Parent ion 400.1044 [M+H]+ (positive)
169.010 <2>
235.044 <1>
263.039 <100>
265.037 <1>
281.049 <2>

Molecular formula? C18H17ClF3N3O2. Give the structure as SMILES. O=C(c1nn(-c2cc(Cl)ccc2F)c2c1CCC2)N1CC(O)CC(F)(F)C1. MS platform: Bruker timsTOF Pro 2. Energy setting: 40 eV. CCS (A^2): 188.3.
